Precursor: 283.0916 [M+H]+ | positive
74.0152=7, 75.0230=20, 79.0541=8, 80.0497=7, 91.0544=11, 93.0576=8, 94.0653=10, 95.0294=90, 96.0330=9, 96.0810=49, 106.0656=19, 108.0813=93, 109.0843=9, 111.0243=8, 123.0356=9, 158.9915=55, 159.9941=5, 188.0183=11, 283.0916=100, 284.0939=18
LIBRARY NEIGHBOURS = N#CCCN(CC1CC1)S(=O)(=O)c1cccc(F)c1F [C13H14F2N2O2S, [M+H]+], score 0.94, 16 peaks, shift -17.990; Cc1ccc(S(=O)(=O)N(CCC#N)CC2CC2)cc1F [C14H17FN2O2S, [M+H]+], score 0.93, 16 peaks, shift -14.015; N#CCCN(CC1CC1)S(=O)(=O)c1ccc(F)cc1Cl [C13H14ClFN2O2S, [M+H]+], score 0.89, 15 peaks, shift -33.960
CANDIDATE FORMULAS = C13H15FN2O2S (+1.8 ppm), C8H11ClN10 (-4.8 ppm), C14H16FO3P (+7.8 ppm), C5H14ClF3N6O2 (+8.6 ppm), C15H13F3O2 (-8.7 ppm); 35 CHNOPSFCl formulas within 10 ppm
FORMULA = C13H15FN2O2S
FRAGMENTS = 158.9915 C6H4FO2S+, 108.0813 C7H10N+, 96.0810 C6H10N+, 95.0294 C6H4F+, 75.0230 C6H3+
RDBE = 7
SMILES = N#CCCN(CC1CC1)S(=O)(=O)c1ccccc1F
INSTRUMENT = Bruker timsTOF Pro 2
COLLISION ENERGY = 20/40/60 eV combined
CCS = 158.0
